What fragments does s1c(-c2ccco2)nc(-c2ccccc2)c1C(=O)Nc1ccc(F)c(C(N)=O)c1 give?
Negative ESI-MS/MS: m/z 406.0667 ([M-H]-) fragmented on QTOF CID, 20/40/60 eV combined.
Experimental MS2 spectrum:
	133.011,1.000
	226.034,0.236 <C13H8NOS->
	179.026,0.200 <C8H4FN2O2->
	406.068,0.069 <C21H13FN3O3S->
Collision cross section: 200.9
